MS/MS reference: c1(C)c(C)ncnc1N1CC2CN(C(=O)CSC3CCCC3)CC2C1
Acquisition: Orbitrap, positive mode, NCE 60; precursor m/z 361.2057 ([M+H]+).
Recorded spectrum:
44.0495 13
67.0542 12
109.0761 51
136.0870 13
174.1028 10
217.1450 23
219.1605 100
293.1433 22
